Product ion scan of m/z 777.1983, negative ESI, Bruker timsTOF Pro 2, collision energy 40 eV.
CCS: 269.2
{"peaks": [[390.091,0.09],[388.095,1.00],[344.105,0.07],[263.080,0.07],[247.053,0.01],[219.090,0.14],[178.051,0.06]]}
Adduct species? [2M-H]-
What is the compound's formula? C20H20ClNO5
Major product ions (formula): 388.095 C20H19ClNO5-; 344.105 C19H19ClNO3-; 178.051 C9H8NO3-
Notes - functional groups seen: carboxylic acid, amide, methoxy, benzene ring, pyrrolidine, aryl chloride
Structure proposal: COc1cc(C(=O)N2CCC(C(=O)O)C2)ccc1OCc1ccc(Cl)cc1
